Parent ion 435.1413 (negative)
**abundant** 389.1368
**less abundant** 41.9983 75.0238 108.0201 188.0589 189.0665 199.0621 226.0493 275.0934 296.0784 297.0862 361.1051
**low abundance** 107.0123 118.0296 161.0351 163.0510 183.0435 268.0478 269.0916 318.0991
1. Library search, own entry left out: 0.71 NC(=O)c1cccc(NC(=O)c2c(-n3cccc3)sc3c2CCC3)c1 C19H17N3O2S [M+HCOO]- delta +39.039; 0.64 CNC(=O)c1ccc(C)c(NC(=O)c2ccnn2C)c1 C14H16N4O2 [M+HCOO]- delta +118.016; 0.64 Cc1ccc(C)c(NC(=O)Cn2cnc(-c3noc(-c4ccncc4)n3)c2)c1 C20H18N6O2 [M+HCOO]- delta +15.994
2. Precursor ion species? [M+HCOO]-
3. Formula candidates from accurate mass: C19H28ClFO3S (-0.2 ppm), C14H29Cl2FN4OS (+2.0 ppm), C20H18N6O3 (-2.4 ppm), C11H20FN10O3P (-2.7 ppm), C12H19FN8O6 (+5.0 ppm); 70 CHNOPSFCl formulas within 5 ppm
4. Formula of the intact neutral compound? C20H18N6O3
5. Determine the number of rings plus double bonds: 15
6. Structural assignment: O=c1[nH]c2cc(C(=O)Nc3cnn(Cc4cccnc4)c3)ccc2c(=O)n1CC
7. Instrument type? Orbitrap ID-X, MSn scans merged into one pseudo-MS2
8. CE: stepped or merged NCE 15/20/40/60
